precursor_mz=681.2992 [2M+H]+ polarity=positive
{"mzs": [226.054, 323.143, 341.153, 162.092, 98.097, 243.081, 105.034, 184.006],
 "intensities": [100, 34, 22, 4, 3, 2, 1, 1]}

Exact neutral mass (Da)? 340.1457. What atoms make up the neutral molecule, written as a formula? C16H24N2O4S. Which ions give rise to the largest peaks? 226.054 C10H12NO3S+; 162.092 C10H12NO+. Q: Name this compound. 4-(3-hydroxy-4-methylpiperidine-1-carbonyl)-N-(propan-2-yl)benzene-1-sulfonamide. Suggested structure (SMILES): N(C(C)C)S(=O)(=O)c1ccc(C(=O)N2CCC(C)C(O)C2)cc1. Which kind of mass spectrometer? Bruker timsTOF Pro 2. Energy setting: 60 eV. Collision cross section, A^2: 252.4.
